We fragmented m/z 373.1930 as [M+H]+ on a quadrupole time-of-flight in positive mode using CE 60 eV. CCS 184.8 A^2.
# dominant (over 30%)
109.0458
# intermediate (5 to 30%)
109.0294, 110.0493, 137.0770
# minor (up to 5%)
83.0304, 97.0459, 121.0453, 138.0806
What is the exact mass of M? 372.1849. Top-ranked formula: C21H25FN2O3. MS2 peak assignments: 137.0770 C9H10F+; 109.0458 C7H6F+. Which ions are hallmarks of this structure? 109.0458 = fluorobenzyl. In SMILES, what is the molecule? Cc1occc1C(=O)NC1CCN(C(=O)C(C)(C)c2cccc(F)c2)CC1.
